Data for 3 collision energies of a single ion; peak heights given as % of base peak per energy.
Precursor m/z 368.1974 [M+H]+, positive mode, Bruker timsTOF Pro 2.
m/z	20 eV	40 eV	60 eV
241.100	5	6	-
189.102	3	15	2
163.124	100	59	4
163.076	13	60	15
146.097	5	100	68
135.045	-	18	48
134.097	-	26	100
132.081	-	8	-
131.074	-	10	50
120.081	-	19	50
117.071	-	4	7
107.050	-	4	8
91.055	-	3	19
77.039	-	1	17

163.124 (C10H15N2+) is most intense at low collision energy but is overtaken by 134.097 (C9H12N+) at high collision energy.
Q: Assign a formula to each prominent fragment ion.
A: 189.102 C11H13N2O+, 163.124 C10H15N2+, 163.076 C10H11O2+, 146.097 C10H12N+, 135.045 C8H7O2+, 134.097 C9H12N+, 131.074 C9H9N+, 120.081 C8H10N+
Q: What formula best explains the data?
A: C21H25N3O3
Q: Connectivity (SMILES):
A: CN1CCN(C(=O)NCc2cccc3c2OCCCO3)Cc2ccccc21
